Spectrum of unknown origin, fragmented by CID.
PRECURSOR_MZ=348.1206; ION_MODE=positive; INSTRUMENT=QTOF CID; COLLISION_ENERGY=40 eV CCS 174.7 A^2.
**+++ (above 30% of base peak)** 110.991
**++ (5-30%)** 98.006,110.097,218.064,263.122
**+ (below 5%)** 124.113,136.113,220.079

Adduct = [M+H]+
Formula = C17H21N3OS2
Name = N-methyl-N-[(1,3-thiazol-2-yl)methyl]-6-(thiophene-2-carbonyl)-6-azaspiro[2.5]octan-1-amine
Smiles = CN(Cc1nccs1)C1CC12CCN(C(=O)c1cccs1)CC2
